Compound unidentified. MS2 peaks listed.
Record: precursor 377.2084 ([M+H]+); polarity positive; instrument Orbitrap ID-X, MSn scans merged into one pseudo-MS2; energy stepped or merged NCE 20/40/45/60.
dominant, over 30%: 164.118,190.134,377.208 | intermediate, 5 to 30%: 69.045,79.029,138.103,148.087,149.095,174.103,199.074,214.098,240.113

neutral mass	376.2012
precursor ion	C21H25N6O+
fragments	190.134 C11H16N3+, 164.118 C9H14N3+, 148.087 C8H10N3+
formula	C21H24N6O
rdbe	13
groups	benzene ring; piperazine; pyrimidine
smiles	CC(C)c1nccc(N2CCN(c3cc(=O)[nH]nc3-c3ccccc3)CC2)n1
